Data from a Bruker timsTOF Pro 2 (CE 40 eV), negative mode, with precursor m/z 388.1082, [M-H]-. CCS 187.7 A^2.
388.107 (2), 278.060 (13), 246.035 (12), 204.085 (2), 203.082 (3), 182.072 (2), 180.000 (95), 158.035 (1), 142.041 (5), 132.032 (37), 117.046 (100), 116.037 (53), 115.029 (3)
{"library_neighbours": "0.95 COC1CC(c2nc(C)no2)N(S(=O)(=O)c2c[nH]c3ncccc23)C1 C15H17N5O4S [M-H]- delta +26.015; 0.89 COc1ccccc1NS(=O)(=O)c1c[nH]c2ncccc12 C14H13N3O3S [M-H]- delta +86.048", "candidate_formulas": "C17H19N5O4S (-0.8 ppm), C10H22ClFN7O4P (+2.9 ppm), C20H23NO3S2 (+9.1 ppm), C16H19F3N3O3P (+9.9 ppm); 133 CHNOPSFCl formulas within 10 ppm", "formula": "C17H19N5O4S", "fragments": "278.060 C12H12N3O3S-; 246.035 C11H8N3O2S-; 117.046 C7H5N2-", "smiles": "COC1CC(c2nc(C3CC3)no2)N(S(=O)(=O)c2c[nH]c3ncccc23)C1", "name": "3-cyclopropyl-5-[(2R,4S)-4-methoxy-1-{1H-pyrrolo[2,3-b]pyridine-3-sulfonyl}pyrrolidin-2-yl]-1,2,4-oxadiazole"}
